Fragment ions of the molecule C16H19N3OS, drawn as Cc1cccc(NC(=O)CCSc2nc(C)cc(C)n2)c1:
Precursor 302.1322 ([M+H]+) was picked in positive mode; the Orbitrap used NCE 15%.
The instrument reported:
strong (>30%): 141.048
medium (5-30%): 162.091 195.059 302.132
weak (<5%): 62.018
